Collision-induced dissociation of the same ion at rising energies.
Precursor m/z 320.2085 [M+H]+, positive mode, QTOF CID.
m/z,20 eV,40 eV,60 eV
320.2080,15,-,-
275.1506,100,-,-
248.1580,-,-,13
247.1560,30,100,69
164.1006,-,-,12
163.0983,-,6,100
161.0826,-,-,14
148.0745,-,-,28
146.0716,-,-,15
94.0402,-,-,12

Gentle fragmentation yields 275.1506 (C14H19N4O2+) as the main ion, while stronger fragmentation makes 163.0983 (C8H11N4+) the main ion.
- What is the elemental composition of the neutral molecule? C16H25N5O2
- Molecular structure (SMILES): CN(C)C(=O)C1CCCN1c1nccc(NC2CCCOC2)n1
